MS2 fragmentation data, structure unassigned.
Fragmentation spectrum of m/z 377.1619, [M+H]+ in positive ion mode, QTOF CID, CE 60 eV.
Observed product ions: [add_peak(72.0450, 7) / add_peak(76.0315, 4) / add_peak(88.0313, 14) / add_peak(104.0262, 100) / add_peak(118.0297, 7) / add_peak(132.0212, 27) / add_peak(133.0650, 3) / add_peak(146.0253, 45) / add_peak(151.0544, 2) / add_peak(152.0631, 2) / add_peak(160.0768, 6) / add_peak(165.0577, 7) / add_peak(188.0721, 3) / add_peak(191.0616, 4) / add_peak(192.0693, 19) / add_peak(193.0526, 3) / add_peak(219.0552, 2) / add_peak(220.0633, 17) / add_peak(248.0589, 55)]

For [M+H]+ the neutral molecule weighs 377.1619 - 1.0073 = 376.1546.
Got 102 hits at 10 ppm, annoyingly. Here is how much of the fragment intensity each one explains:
C18H21FN4O4 -0.2 ppm, 81%
C16H23F3N4OS +0.4 ppm, 91%
C19H25N2O4P -1.5 ppm, 82%
C11H21FN10O2S -2.0 ppm, 82%
C21H20N4O3 +2.9 ppm, 100%
Going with C21H20N4O3 here - most fragments fit it, +2.9 ppm off, RDBE 14.
Taking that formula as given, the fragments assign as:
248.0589 C15H8N2O2+, loss of C6H13N2O
220.0633 C14H8N2O+, loss of C7H13N2O2
192.0693 C13H8N2+, loss of C8H13N2O3
191.0616 C13H7N2+, loss of C8H14N2O3
160.0768 C10H10NO+, loss of C11H11N3O2
118.0297 C7H4NO+, loss of C14H17N3O2
88.0313 C7H4+, loss of C14H17N4O3
76.0315 C6H4+, loss of C15H17N4O3
72.0450 C3H6NO+, loss of C18H15N3O2
Which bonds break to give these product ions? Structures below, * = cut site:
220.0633 *c1ccc(-c2noc(-c3ccc(*)cc3)n2)cc1
160.0768 *c1ccc(C(=O)NC2CC2)cc1
118.0297 *NC(=O)c1ccc(*)cc1
72.0450 *C(=O)N(C)C
Identified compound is 4-{5-[4-(cyclopropylcarbamoyl)phenyl]-1,2,4-oxadiazol-3-yl}-N,N-dimethylbenzamide; C21H20N4O3; CN(C)C(=O)c1ccc(-c2noc(-c3ccc(C(=O)NC4CC4)cc3)n2)cc1
